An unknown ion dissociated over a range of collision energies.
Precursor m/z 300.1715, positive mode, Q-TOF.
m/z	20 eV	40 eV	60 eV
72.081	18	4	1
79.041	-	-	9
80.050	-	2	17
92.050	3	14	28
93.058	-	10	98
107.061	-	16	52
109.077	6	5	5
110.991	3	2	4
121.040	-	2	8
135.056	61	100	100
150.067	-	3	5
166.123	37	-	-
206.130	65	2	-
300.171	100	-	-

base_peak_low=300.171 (C17H22N3O2+); base_peak_high=135.056 (C7H7N2O+)
adduct	[M+H]+
fragments	206.130 C11H16N3O+, 166.123 C10H16NO+, 135.056 C7H7N2O+, 107.061 C6H7N2+, 93.058 C6H7N+, 92.050 C6H6N+, 80.050 C5H6N+, 72.081 C4H10N+
formula	C17H21N3O2
smiles	CCC(CNC(=O)NCc1cccnc1)Oc1ccccc1
name	1-(2-phenoxybutyl)-3-[(pyridin-3-yl)methyl]urea
